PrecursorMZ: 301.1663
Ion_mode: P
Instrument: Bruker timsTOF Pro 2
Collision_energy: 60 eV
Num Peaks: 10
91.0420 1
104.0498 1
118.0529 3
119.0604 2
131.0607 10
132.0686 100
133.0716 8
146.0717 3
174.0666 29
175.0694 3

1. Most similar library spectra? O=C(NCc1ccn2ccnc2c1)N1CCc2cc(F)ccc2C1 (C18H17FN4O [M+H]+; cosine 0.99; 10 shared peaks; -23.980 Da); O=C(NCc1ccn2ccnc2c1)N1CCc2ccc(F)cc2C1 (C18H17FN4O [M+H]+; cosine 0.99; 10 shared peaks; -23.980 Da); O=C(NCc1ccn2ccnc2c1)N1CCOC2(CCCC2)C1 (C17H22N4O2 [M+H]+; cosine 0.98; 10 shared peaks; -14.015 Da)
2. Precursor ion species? [M+H]+
3. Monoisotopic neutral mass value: 300.1586
4. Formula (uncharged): C16H20N4O2
5. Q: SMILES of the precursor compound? O=C(NCc1ccn2ccnc2c1)N1CCOCC1C1CC1
6. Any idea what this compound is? 3-cyclopropyl-N-({imidazo[1,2-a]pyridin-7-yl}methyl)morpholine-4-carboxamide
